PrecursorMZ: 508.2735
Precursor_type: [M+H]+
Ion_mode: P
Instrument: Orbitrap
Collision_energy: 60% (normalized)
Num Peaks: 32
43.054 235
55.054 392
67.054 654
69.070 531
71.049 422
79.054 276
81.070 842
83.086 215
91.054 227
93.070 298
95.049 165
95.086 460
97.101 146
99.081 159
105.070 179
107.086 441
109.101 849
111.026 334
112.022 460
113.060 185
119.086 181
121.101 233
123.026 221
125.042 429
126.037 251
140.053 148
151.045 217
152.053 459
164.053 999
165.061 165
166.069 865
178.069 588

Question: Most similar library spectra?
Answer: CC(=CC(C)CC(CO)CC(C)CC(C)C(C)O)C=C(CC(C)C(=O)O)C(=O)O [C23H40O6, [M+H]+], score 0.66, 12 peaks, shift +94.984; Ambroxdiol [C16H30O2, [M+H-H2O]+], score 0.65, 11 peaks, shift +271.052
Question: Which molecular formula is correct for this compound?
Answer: C27H41NO6S
Question: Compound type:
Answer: Macrolides and analogues / Epothilones and analogues
Question: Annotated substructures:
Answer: lactone, ketone, alcohol, thiazole, epoxide
Question: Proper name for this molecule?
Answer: Epothilone B
Question: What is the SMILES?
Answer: CC(=Cc1csc(C)n1)C1CC2OC2(C)CCCC(C)C(O)C(C)C(=O)C(C)(C)C(O)CC(=O)O1
Question: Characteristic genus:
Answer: Sorangium
